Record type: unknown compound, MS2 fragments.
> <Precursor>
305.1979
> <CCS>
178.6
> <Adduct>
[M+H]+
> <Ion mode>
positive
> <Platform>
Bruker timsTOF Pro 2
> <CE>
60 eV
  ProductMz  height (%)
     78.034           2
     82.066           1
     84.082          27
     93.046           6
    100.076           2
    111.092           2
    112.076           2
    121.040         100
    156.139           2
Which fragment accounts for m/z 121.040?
C6H5N2O+
Which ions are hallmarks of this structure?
84.082 = tetrahydropyridinium (piperidine type)
Empirical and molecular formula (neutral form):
C16H24N4O2
RDBE:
7
Predicted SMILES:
CC(C)CNC(=O)C1CCCN(C(=O)Nc2ccncc2)C1
